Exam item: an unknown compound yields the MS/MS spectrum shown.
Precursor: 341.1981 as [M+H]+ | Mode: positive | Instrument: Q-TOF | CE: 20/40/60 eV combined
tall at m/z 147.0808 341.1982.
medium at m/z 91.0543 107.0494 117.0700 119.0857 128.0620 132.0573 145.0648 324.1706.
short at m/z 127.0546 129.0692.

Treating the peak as [M+H]+ leaves a neutral of 341.1981 - 1.0073 = 340.1908 Da.
Elemental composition C19H24N4O2 (+2.6 ppm, RDBE 10), picked from 37 formulas within 10 ppm.
Annotated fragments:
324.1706 C19H22N3O2+, loss of ammonia (H3N)
147.0808 C10H11O+, loss of C9H14N4O
119.0857 C9H11+, loss of C10H14N4O2
107.0494 C7H7O+, loss of C12H18N4O; hydroxybenzyl
91.0543 C7H7+, loss of C12H18N4O2; benzyl/tropylium
Which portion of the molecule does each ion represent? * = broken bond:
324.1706 *C(=O)c1cc(C2CCCN(CCc3ccc4c(c3)CCO4)C2)n[nH]1
147.0808 *CCc1ccc2c(c1)CCO2
The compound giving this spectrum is 3-{1-[2-(2,3-dihydro-1-benzofuran-5-yl)ethyl]piperidin-3-yl}-1H-pyrazole-5-carboxamide, C19H24N4O2, SMILES NC(=O)c1cc(C2CCCN(CCc3ccc4c(c3)CCO4)C2)n[nH]1.
